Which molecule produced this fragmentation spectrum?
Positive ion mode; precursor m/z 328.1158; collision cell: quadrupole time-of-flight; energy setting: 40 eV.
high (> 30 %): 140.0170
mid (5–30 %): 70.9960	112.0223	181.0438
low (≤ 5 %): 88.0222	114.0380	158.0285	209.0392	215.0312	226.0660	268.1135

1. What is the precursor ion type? [M+H]+
2. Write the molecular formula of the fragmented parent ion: C14H22N3O2S2+
3. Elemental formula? C14H21N3O2S2
4. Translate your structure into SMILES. Cc1nc(C)c(C(=O)N2CSCC2C(=O)NC(C)(C)C)s1
5. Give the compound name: N-tert-butyl-3-(2,4-dimethyl-1,3-thiazole-5-carbonyl)-1,3-thiazolidine-4-carboxamide
